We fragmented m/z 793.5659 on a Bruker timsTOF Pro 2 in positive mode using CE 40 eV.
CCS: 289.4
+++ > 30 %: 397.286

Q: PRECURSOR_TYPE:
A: [2M+H]+
Q: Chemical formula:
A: C25H36N2O2
